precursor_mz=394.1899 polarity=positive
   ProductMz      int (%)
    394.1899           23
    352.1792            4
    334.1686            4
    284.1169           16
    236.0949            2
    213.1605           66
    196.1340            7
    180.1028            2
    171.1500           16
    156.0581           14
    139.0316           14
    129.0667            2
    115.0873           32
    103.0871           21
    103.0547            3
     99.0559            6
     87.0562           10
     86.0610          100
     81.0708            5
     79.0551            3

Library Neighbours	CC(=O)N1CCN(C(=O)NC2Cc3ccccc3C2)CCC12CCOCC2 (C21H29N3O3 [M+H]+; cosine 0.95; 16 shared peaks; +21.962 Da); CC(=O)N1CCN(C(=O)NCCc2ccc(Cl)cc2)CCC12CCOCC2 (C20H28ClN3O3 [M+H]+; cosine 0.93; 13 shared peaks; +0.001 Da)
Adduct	[M+H]+
Neutral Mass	393.1819
Candidate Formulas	C20H28ClN3O3 (+1.8 ppm), C24H28NO2P (-8.0 ppm), C10H23F4N9O3 (-8.6 ppm); 83 CHNOPSFCl formulas within 10 ppm
Formula	C20H28ClN3O3
Fragments	284.1169 C13H19ClN3O2+; 213.1605 C11H21N2O2+; 171.1500 C9H19N2O+; 156.0581 C8H11ClN+; 139.0316 C8H8Cl+; 115.0873 C5H11N2O+; 87.0562 C3H7N2O+; 86.0610 C4H8NO+
Groups	amide; urea; benzene ring; aryl chloride
Smiles	CC(=O)N1CCN(C(=O)NCCc2cccc(Cl)c2)CCC12CCOCC2
Instrument	Bruker timsTOF Pro 2
Collision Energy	stepped 20/40/60 eV
Ccs	182.7
